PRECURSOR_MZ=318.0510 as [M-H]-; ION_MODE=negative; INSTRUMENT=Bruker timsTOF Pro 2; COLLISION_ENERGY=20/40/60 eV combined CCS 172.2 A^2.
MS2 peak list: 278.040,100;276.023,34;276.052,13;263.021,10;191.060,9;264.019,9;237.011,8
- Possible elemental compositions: C18H10FN3S (+1.0 ppm), C15H11F2N3OS (-2.5 ppm), C7H13ClF3N7S (-3.4 ppm); 73 CHNOPSFCl formulas within 10 ppm
- Based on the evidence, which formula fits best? C15H11F2N3OS
- Note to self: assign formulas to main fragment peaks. 278.040 C15H8N3OS-
- Compound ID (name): N-[1-(3,5-difluoropyridin-4-yl)ethyl]-1,3-benzothiazole-6-carboxamide
- Structure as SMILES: CC(NC(=O)c1ccc2ncsc2c1)c1c(F)cncc1F
